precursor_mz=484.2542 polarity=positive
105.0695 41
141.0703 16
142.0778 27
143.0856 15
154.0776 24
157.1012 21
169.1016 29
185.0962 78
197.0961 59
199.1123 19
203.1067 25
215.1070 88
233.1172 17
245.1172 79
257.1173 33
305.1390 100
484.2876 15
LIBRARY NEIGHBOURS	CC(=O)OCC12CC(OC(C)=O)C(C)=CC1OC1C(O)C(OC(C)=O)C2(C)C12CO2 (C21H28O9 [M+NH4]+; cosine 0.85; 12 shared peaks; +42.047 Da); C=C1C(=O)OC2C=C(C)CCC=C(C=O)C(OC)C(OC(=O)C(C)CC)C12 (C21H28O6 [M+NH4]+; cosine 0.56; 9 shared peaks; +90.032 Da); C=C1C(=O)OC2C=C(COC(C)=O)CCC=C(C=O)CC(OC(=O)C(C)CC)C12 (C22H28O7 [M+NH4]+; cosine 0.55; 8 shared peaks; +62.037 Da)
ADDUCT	[M+NH4]+
NEUTRAL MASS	466.2203
FORMULA	C24H34O9
FRAGMENTS	305.1390 C17H21O5+, 245.1172 C15H17O3+, 215.1070 C14H15O2+
NP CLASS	Terpenoids > Sesquiterpenoids > Trichothecane sesquiterpenoids
NAME	T-2 TOXIN
SMILES	CC(=O)OCC12CC(OC(=O)CC(C)C)C(C)=CC1OC1C(O)C(OC(C)=O)C2(C)C12CO2
MAIN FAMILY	Nectriaceae
INSTRUMENT	Orbitrap ID-X
COLLISION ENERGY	stepped or merged NCE 15/20/60
